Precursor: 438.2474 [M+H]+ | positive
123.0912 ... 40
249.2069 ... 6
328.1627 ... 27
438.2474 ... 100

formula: C22H30F3N5O
fragments: 328.1627 C16H21F3N3O+, 249.2069 C14H25N4+, 123.0912 C7H11N2+
smiles: c1(C(F)(F)F)ccccc1NC(=O)C(C)N1CCCN(Cc2nccn2C(C)C)CC1
instrument: Orbitrap ID-X
collision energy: 20% (normalized)
